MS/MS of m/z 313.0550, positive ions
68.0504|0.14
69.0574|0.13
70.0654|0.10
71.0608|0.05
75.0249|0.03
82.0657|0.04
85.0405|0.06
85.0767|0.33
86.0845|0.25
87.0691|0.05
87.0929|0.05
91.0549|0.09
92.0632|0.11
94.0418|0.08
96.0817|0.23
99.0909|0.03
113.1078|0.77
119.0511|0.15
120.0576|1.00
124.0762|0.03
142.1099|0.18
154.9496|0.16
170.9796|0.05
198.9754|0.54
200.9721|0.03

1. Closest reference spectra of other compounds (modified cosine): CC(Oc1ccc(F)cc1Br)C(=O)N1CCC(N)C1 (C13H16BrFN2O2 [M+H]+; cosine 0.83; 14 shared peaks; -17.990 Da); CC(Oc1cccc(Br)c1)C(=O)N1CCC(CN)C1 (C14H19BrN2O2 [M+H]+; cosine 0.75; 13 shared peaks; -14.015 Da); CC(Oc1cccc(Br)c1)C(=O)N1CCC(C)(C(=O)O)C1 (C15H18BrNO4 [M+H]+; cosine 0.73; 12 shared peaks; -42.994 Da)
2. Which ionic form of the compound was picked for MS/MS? [M+H]+
3. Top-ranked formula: C13H17BrN2O2
4. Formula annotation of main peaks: 198.9754 C8H8BrO+, 154.9496 C6H4Br+, 142.1099 C7H14N2O+, 120.0576 C8H8O+, 113.1078 C6H13N2+, 96.0817 C6H10N+, 86.0845 C4H10N2+, 85.0767 C4H9N2+
5. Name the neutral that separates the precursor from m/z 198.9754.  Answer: C5H10N2O
6. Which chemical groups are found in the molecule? amide; primary amine; benzene ring; pyrrolidine; aryl bromide
7. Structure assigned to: 1-[(3R)-3-aminopyrrolidin-1-yl]-2-(2-bromophenoxy)propan-1-one
8. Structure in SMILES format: CC(Oc1ccccc1Br)C(=O)N1CCC(N)C1
9. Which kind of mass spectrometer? Bruker timsTOF Pro 2
10. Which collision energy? 40 eV
11. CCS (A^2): 158.9
